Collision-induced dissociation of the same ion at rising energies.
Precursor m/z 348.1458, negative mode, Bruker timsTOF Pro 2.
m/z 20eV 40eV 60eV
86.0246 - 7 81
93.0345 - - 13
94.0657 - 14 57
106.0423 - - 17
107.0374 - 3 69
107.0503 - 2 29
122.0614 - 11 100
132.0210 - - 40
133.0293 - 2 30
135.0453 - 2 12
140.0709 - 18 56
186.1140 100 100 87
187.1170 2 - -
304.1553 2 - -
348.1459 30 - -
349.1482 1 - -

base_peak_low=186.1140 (C9H16NO3-); base_peak_high=122.0614 (C7H8NO-)
What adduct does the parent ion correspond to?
[M-H]-
List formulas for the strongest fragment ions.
186.1140 C9H16NO3-, 140.0709 C7H10NO2-, 135.0453 C8H7O2-, 133.0293 C8H5O2-, 132.0210 C8H4O2-, 122.0614 C7H8NO-, 107.0503 C7H7O-, 107.0374 C6H5NO-
Assigned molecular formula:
C18H23NO6
Assigned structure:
CCOC1CC(NC(=O)Cc2ccc3c(c2)OCO3)(C(=O)O)C1(C)C
